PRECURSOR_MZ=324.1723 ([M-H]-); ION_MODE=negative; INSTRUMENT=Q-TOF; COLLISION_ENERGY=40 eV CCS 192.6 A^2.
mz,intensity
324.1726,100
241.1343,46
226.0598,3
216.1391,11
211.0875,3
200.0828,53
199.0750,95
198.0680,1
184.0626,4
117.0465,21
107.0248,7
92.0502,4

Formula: C19H23N3O2
Smiles: Cc1cc(=O)[nH]c(-c2ccc(NC(=O)CCC3CCCC3)cc2)n1
